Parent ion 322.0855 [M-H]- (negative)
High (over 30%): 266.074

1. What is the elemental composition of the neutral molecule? C17H14ClN5
2. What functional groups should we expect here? benzene ring, aryl chloride
3. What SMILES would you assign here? Cc1ccc(C2C=C(c3ccc(Cl)cc3)Nc3nnnn32)cc1
4. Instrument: Orbitrap ID-X, MSn scans merged into one pseudo-MS2
5. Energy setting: NCE 15/20/40/60 merged
